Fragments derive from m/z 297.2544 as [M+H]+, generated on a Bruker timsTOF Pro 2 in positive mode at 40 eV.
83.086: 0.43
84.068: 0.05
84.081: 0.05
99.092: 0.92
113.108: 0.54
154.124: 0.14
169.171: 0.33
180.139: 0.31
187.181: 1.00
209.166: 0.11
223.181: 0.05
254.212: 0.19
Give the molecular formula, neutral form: C17H32N2O2. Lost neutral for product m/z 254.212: C2H5N. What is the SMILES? CC(C)(C)C(O)CN1CCN(C(=O)CC2CCCC2)CC1.
